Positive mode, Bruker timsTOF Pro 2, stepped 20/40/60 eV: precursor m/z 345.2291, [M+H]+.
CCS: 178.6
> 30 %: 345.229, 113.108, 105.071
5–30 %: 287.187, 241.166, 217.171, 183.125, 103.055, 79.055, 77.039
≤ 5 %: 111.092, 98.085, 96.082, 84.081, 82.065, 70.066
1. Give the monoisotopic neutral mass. 344.2212
2. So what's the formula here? C19H28N4O2
3. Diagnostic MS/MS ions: 77.039 = phenyl
4. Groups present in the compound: methoxy; tertiary amine; benzene ring
5. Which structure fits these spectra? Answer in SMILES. O(C)C(C)c1noc(CN2CCCN(C(C)c3ccccc3)CC2)n1
6. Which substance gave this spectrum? 1-{[3-(1-methoxyethyl)-1,2,4-oxadiazol-5-yl]methyl}-4-(1-phenylethyl)-1,4-diazepane
